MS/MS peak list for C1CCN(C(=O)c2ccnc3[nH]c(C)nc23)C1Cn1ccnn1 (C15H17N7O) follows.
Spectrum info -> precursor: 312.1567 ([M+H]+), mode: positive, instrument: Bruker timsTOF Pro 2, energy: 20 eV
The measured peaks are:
m/z (Th):
160.051 201.078 229.109 243.125 284.150 312.157
Relative:
131 29 68 999 36 590
label:
[C8H6N3O+] [C10H9N4O+] [C12H13N4O+] [C13H15N4O+] - [C15H18N7O+]
